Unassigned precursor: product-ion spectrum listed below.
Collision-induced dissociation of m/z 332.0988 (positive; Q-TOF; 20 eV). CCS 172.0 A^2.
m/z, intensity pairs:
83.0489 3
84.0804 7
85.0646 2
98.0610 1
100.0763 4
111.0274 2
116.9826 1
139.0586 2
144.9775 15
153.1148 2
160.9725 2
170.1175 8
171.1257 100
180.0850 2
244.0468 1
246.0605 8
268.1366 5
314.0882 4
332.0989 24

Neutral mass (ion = [M+H]+): 332.0988 - 1.0073 = 331.0915 Da.
Mass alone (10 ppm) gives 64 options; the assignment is C14H21NO4S2, error +1.0 ppm, RDBE 5.
Explained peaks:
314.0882 C14H20NO3S2+, loss of water (H2O)
246.0605 C10H16NO2S2+, loss of C4H6O2
171.1257 C9H17NO2+, loss of C5H5O2S2
170.1175 C9H16NO2+, loss of C5H6O2S2
144.9775 C5H5OS2+, loss of C9H17NO3
100.0763 C5H10NO+, loss of C9H12O3S2
84.0804 C5H10N+, loss of C9H12O4S2
Our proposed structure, Cc1ccsc1S(=O)(=O)N1CC(C)(C)OC2(CCOC2)C1, matches the formula C14H21NO4S2.
